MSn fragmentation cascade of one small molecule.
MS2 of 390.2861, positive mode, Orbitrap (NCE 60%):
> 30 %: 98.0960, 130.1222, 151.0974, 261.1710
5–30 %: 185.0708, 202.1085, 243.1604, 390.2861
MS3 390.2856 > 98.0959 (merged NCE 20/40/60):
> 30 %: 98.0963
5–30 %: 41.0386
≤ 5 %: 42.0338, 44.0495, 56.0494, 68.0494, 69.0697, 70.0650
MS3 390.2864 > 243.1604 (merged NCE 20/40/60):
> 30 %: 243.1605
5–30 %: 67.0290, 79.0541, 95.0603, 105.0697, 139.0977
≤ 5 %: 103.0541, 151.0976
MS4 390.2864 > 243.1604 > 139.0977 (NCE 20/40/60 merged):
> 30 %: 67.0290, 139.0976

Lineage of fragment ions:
C21H36N5O2+ -(C15H24N4O2)-> C6H12N+
C21H36N5O2+ -(C7H17NO2)-> C14H19N4+ -(C8H8)-> C6H11N4+
adduct: [M+H]+
formula: C21H35N5O2
smiles: CCNc1cc(N2CCC(CCC(=O)N3CCC(COC)CC3)CC2)ncn1
name: 3-{1-[6-(ETHYLAMINO)PYRIMIDIN-4-YL]PIPERIDIN-4-YL}-1-[4-(METHOXYMETHYL)PIPERIDIN-1-YL]PROPAN-1-ONE
